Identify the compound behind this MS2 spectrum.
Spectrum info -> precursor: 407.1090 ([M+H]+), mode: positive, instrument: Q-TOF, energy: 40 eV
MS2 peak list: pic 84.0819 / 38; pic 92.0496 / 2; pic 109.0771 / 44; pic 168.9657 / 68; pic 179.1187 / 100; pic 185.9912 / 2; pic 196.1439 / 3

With [M+H]+ as the ion type, we get M = 407.1090 - 1.0073 = 406.1017.
Elemental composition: C18H23BrN4O2, +3.2 ppm, RDBE 9.
Candidate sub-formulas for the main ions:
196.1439 C10H18N3O+, loss of C8H6BrNO
179.1187 C10H15N2O+, loss of C8H9BrN2O
168.9657 C7H6Br+, loss of C11H18N4O2
109.0771 C6H9N2+, loss of C12H15BrN2O2
84.0819 C5H10N+, loss of C13H14BrN3O2
Rough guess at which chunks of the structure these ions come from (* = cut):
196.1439 *NC1(c2noc(C(C)C)n2)CCCC1
179.1187 *C1(c2noc(C(C)C)n2)CCCC1
168.9657 *Cc1ccc(Br)cc1
84.0819 *NC1(*)CCCC1
Conclusion: 1-[(4-bromophenyl)methyl]-3-{1-[5-(propan-2-yl)-1,2,4-oxadiazol-3-yl]cyclopentyl}urea, C18H23BrN4O2, CC(C)c1nc(C2(NC(=O)NCc3ccc(Br)cc3)CCCC2)no1.
